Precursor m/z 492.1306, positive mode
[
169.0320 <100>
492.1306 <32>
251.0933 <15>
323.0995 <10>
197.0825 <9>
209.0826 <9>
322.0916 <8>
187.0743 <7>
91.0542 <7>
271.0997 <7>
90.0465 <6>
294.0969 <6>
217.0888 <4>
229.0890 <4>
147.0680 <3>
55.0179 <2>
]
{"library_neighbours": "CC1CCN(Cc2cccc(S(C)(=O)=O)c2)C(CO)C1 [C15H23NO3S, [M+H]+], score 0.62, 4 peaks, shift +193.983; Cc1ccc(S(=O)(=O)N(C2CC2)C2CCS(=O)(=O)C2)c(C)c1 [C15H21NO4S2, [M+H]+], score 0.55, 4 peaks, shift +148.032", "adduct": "[M+H]+", "candidate_formulas": "C22H20F3N5O3S (-1.2 ppm), C11H29Cl2FN7O7P (+1.2 ppm), C14H28Cl2F4N5O3P (-2.0 ppm), C29H24Cl2FNO (+2.9 ppm); 197 CHNOPSFCl formulas within 5 ppm", "formula": "C22H20F3N5O3S", "fragments": "322.0916 C14H11F3N5O+; 251.0933 C14H11N4O+; 209.0826 C12H9N4+; 169.0320 C6H3F2N4+; 91.0542 C7H7+", "diagnostic_ions": "91.0542 = benzyl/tropylium", "class": "Quinolines and derivatives / Quinolones and derivatives", "smiles": "c1(CNc2nc(Nc3ccc4c(c3)CCC(=O)N4)ncc2C(F)(F)F)cccc(S(C)(=O)=O)c1", "instrument": "Orbitrap ID-X", "collision_energy": "merged NCE 20/60"}
